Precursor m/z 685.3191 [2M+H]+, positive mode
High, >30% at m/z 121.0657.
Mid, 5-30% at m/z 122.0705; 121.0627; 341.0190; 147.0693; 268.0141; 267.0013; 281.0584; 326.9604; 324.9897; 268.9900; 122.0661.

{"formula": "C17H21F3N2O2", "smiles": "FC(F)(F)C1CNCC1C(=O)N(Cc1ccc(OC)cc1)C1CC1", "instrument": "Bruker timsTOF Pro 2", "collision_energy": "60 eV", "ccs": "239.4"}
